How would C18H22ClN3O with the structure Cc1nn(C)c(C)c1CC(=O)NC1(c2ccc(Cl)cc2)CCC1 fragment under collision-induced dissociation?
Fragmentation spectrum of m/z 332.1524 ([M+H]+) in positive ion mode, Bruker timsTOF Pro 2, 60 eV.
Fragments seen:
68.050,4%; 82.065,32%; 94.065,3%; 101.039,4%; 102.047,5%; 106.065,3%; 109.076,5%; 115.054,3%;
123.092,100%; 125.015,4%; 128.062,2%; 129.070,5%; 130.078,5%; 137.016,8%; 151.087,8%; 154.042,3%
